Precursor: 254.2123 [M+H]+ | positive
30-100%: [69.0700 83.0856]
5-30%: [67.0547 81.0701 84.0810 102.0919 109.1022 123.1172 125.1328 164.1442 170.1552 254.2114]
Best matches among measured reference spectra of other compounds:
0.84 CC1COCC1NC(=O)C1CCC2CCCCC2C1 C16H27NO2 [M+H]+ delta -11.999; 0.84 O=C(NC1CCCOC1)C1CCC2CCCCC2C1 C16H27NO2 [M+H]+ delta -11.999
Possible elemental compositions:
C15H27NO2 (+3.3 ppm), C8H24FN7O (+9.4 ppm)
What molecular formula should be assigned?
C15H27NO2
Name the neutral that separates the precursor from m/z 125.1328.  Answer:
C6H11NO2
What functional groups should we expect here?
amide; alcohol
Name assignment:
1-[1-(3,3,5-trimethylcyclohexanecarbonyl)azetidin-3-yl]ethan-1-ol
Inferred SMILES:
CC1CC(C(=O)N2CC(C(C)O)C2)CC(C)(C)C1
Instrument:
Bruker timsTOF Pro 2
Which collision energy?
40 eV
CCS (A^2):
164.0
